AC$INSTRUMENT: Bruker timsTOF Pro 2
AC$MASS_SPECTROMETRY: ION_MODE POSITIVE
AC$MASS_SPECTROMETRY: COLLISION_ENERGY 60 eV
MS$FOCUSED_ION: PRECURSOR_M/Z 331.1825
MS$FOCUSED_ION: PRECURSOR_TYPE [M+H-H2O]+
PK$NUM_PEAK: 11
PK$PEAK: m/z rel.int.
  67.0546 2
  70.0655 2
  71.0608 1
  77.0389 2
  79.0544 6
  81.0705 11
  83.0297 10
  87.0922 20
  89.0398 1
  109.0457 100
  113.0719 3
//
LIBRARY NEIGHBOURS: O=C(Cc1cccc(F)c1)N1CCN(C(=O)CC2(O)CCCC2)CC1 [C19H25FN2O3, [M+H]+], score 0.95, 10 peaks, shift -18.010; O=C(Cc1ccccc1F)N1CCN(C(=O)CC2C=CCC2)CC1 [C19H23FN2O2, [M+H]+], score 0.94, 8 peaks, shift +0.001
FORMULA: C19H25FN2O3
FRAGMENTS: 109.0457 C7H6F+; 87.0922 C4H11N2+; 81.0705 C6H9+; 79.0544 C6H7+
DIAGNOSTIC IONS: 109.0457 = fluorobenzyl
SMILES: O=C(Cc1ccc(F)cc1)N1CCN(C(=O)CC2(O)CCCC2)CC1
NAME: 1-{4-[2-(4-fluorophenyl)acetyl]piperazin-1-yl}-2-(1-hydroxycyclopentyl)ethan-1-one
